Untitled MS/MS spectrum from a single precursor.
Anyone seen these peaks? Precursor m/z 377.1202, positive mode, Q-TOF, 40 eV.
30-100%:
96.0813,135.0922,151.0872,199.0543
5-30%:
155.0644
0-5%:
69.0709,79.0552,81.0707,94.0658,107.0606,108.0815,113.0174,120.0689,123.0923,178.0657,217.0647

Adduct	[M+H]+
Neutral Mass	376.1118
Fragments	135.0922 C8H11N2+
Formula	C16H17FN6O2S
Rdbe	11
Smiles	CC1CCCc2nc(S(=O)(=O)Nc3ncn(-c4ccc(F)cc4)n3)cn21
